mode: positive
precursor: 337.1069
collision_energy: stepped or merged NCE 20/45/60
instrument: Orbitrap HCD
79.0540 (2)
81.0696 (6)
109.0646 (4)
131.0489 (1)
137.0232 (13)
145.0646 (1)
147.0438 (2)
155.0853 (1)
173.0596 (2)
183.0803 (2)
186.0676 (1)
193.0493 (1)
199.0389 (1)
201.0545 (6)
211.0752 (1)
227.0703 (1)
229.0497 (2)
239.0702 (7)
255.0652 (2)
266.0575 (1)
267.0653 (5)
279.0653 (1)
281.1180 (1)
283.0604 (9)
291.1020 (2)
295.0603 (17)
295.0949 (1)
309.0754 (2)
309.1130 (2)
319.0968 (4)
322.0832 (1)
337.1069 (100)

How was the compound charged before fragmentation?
[M+H]+
Computed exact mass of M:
336.0998
Which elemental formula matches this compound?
C20H16O5
Elemental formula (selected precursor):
C20H17O5+
Chemical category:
Phenylpropanoids and polyketides > Isoflavonoids
Which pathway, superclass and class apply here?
Shikimates and Phenylpropanoids; Isoflavonoids
Substructures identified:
phenol, benzene ring
Best-matching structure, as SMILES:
CC1(C)C=Cc2c(ccc(-c3coc4cc(O)ccc4c3=O)c2O)O1
Chemical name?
Glabrone
Which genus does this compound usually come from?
Glycyrrhiza
